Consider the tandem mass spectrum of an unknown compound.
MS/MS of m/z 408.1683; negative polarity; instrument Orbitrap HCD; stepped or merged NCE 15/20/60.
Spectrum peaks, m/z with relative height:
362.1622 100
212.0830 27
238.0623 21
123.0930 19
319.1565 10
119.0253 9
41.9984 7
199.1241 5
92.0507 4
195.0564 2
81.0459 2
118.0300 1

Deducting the [M+HCOO]- adduct from the precursor gives 408.1683 - 44.9982 = 363.1701 Da.
Mass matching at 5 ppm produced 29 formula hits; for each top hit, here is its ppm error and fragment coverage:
C11H23FN9O2P +1.3 ppm, 86%
C20H21N5O2 +1.6 ppm, 100%
C17H25ClF3N3 +3.3 ppm, 79%
C12H25N7O4S +3.4 ppm, 83%
C15H22ClN9 +3.9 ppm, 90%
Fragment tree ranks C20H21N5O2 first (+1.6 ppm, RDBE 13).
Proposed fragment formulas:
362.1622 C20H20N5O2-, loss of formic acid from the adduct (CH2O2)
238.0623 C13H8N3O2-, loss of C8H14N2O2
212.0830 C12H10N3O-, loss of C9H12N2O3
123.0930 C7H11N2-, loss of C14H11N3O4
119.0253 C6H3N2O-, loss of C15H19N3O3
92.0507 C6H6N-, loss of C15H16N4O4
41.9984 CNO-, loss of C20H22N4O3; cyanate
Assign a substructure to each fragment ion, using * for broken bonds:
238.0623 *C(=O)Nc1cccc(C(=O)Nc2ccncc2)c1
212.0830 *Nc1cccc(C(=O)Nc2ccncc2)c1
123.0930 *c1cc(C(C)(C)C)[nH]n1
119.0253 *C(=O)Nc1ccncc1
The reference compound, CC(C)(C)c1cc(C(=O)Nc2cccc(C(=O)Nc3ccncc3)c2)n[nH]1, has the formula C20H21N5O2.
